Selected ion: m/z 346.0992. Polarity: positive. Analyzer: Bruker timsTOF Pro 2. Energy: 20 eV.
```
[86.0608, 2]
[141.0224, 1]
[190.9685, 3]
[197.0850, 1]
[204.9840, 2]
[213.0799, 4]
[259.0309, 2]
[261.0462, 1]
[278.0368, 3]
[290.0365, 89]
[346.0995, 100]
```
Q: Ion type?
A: [M+H]+
Q: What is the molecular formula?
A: C14H20ClN3O3S
Q: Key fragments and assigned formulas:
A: 290.0365 C10H13ClN3O3S+, 278.0368 C9H13ClN3O3S+
Q: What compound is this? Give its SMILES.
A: O=S(=O)(NCCC1CC1)c1cnc(N2CCOCC2)c(Cl)c1
